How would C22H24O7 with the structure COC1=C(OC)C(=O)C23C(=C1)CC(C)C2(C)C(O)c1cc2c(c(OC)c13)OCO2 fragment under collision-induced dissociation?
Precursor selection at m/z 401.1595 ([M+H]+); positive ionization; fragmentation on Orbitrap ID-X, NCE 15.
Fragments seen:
341.102 [100] C19H17O6+
383.149 [51] C22H23O6+
355.154 [26] C21H23O5+
313.107 [3] C18H17O5+
